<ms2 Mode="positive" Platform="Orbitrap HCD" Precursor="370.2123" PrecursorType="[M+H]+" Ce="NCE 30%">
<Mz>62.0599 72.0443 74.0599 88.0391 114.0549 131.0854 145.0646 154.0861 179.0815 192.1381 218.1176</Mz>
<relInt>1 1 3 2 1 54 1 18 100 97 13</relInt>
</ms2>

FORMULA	C21H27N3O3
SMILES	O=C(NCc1noc2c1CCCC2)N1CCOC(CCc2ccccc2)C1
